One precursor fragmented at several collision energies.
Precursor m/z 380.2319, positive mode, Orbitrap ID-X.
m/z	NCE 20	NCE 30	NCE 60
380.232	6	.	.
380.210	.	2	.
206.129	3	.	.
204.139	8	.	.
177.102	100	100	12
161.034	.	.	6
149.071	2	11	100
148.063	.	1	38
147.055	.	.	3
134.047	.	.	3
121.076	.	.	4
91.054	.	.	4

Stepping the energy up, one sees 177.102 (C10H13N2O+) lose its lead to 149.071 (C8H9N2O+).
1. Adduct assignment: [M+H]+
2. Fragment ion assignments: 177.102 C10H13N2O+; 149.071 C8H9N2O+; 148.063 C8H8N2O+
3. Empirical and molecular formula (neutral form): C23H29N3O2
4. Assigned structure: CCN(C)c1ccccc1NC(=O)N1CC2(CCOCC2)C1c1ccccc1
